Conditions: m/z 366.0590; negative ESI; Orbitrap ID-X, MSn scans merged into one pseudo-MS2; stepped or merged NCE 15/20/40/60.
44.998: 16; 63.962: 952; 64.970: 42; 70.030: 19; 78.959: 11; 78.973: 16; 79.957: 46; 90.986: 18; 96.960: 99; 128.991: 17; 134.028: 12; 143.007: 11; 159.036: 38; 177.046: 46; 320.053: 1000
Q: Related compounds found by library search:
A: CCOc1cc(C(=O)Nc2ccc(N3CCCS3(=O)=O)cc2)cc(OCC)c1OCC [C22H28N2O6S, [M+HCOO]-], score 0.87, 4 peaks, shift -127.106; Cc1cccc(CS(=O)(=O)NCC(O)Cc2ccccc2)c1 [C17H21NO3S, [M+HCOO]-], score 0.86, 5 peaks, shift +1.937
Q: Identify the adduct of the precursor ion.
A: [M+HCOO]-
Q: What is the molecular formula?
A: C13H17ClFNO3S
Q: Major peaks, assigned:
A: 320.053 C13H16ClFNO3S-; 96.960 HO4S-; 63.962 O2S-
Q: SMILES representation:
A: O=S(=O)(Cc1ccc(F)c(Cl)c1)NC1CCCOCC1
